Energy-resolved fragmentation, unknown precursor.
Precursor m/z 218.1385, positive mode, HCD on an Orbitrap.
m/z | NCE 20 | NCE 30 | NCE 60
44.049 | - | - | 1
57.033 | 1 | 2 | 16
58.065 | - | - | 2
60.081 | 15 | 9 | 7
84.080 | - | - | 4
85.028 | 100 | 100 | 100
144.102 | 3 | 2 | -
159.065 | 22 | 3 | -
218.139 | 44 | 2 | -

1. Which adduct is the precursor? [M]+
2. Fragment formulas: 159.065 C7H11O4+; 85.028 C4H5O2+; 60.081 C3H10N+; 57.033 C3H5O+
3. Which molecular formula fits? C10H20NO4+
4. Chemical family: Fatty acid esters
5. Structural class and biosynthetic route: Fatty acids; Fatty esters
6. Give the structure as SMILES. CCC(=O)OC(CC(=O)O)C[N+](C)(C)C
7. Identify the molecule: Propionyl-L-Carnitine
8. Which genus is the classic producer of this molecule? Homo
